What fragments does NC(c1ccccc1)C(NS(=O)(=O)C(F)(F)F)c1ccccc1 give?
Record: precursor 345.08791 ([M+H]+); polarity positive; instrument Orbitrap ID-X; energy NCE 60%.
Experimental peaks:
# m/z,intensidade [%],atribuição
91.05416,22,C7H7+
104.04942,7,C7H6N+
116.04945,6,C8H6N+
117.05730,9,C8H7N+
118.06510,5,C8H8N+
134.06006,3,
152.06213,4,
165.07013,4,
167.08568,27,
178.07797,11,C14H10+
179.08575,6,C14H11+
180.08110,3,
193.08887,14,C14H11N+
194.09660,100,C14H12N+
195.10445,43,C14H13N+
196.11234,3,C14H14N+
